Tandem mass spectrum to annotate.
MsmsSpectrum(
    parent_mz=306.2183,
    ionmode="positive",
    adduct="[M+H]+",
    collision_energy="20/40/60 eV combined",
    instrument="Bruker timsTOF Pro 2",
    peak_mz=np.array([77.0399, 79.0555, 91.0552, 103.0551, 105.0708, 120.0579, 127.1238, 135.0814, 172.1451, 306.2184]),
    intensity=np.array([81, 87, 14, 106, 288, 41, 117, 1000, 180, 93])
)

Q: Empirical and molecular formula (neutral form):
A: C17H27N3O2
Q: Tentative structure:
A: CCC(C(N)=O)N1CCN(C(C)c2ccccc2OC)CC1
